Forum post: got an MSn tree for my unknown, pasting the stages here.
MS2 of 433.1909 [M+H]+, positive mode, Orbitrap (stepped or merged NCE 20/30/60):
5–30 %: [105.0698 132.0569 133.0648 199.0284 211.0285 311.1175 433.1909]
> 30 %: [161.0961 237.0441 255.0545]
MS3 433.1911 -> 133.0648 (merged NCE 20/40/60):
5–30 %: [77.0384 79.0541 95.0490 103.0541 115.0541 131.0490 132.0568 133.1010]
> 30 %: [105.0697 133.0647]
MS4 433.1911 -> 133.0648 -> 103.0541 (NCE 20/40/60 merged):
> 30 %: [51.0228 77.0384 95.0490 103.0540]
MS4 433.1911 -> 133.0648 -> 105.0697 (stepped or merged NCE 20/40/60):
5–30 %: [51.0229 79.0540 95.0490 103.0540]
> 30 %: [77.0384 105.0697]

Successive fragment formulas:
C21H29N4O4S+ -(C12H20N4O3S)-> C9H9O+ -(CH2O)-> C8H7+
C21H29N4O4S+ -(C12H20N4O3S)-> C9H9O+ -(CO)-> C8H9+
Molecular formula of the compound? C21H28N4O4S. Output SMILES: CCc1ccc(OCC(O)Cn2c(SC(C)CC)nc3c2c(=O)[nH]c(=O)n3C)cc1.
